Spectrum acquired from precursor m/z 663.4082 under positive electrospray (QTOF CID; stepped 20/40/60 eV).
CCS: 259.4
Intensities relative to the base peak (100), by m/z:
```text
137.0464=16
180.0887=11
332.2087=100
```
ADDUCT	[2M+H]+
NEUTRAL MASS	331.2008
FORMULA	C17H25N5O2
PRECURSOR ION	C34H51N10O4+
FRAGMENTS	332.2087 C17H26N5O2+, 180.0887 C7H10N5O+, 137.0464 C5H5N4O+
NAME	4-cyclohexyl-N-(1-{8-oxo-7H,8H-[1,2,4]triazolo[4,3-a]pyrazin-3-yl}ethyl)butanamide
SMILES	CC(NC(=O)CCCC1CCCCC1)c1nnc2c(=O)[nH]ccn12
